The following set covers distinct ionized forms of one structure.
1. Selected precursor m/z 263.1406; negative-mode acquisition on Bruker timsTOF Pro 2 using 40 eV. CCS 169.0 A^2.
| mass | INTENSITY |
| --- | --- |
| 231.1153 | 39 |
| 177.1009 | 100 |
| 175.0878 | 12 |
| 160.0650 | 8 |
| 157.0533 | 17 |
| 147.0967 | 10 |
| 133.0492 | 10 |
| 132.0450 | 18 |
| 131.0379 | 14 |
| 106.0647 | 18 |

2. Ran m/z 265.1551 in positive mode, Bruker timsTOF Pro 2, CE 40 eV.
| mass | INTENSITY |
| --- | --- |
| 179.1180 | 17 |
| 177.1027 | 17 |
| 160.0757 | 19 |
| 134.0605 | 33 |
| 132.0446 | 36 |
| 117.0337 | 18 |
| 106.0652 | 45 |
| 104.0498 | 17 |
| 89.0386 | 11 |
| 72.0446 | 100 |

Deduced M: 264.1479 from 263.1406 as [M-H]-, 264.1478 from 265.1551 as [M+H]+.
formula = C14H20N2O3
fragments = from the [M-H]- precursor, 231.1153 C13H15N2O2-; 157.0533 C10H7NO-; 132.0450 C8H6NO-; 131.0379 C8H5NO-; 106.0647 C7H8N-
smiles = COCCC(=O)Nc1ccc(C)c(C(=O)N(C)C)c1
